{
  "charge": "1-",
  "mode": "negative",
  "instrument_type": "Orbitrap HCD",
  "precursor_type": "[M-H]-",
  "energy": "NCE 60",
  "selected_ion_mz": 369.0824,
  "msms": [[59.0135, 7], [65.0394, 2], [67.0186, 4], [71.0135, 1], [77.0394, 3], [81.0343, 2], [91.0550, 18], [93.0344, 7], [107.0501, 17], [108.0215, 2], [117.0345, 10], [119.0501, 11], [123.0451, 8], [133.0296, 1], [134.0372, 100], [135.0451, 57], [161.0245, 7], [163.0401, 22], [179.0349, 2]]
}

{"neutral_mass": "370.0900", "fragments": "163.0401 C9H7O3-; 135.0451 C8H7O2-; 134.0372 C8H6O2-; 119.0501 C8H7O-; 107.0501 C7H7O-", "diagnostic_ions": "163.0401 = coumarate, 59.0135 = acetate or sugar cross-ring ion", "formula": "C16H18O10", "rdbe": "8", "smiles": "O1COc2cc(OC3OC(CO)C(O)C(O)C3O)c(C=CC(=O)O)cc21", "name": "Thyrsifloside"}
